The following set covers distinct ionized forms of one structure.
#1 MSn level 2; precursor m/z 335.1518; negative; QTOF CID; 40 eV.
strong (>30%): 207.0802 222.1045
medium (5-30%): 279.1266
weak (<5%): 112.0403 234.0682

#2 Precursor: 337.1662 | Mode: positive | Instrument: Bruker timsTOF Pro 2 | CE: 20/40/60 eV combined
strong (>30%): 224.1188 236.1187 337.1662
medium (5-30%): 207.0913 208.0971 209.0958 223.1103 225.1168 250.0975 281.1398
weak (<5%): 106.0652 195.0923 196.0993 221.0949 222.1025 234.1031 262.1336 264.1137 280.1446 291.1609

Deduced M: 336.1591 from 335.1518 as [M-H]-, 336.1589 from 337.1662 as [M+H]+.
Which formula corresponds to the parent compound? C19H20N4O2
Note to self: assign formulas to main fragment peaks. from the [M+H]+ precursor, 281.1398 C16H17N4O+, 250.0975 C15H12N3O+, 236.1187 C15H14N3+, 224.1188 C14H14N3+, 207.0913 C14H11N2+
Give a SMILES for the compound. CCC(=O)NCC(=O)Nc1ccc(-c2nc3ccccc3n2C)cc1
